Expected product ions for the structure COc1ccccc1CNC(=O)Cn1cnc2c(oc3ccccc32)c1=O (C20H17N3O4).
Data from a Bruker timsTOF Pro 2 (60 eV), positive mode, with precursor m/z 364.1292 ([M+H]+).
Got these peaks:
77.039=4; 91.055=100;
93.070=5; 121.065=19;
132.045=4; 144.045=5;
169.040=27; 170.024=7;
171.056=4; 187.051=26;
199.051=5
Ion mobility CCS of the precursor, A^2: 190.7
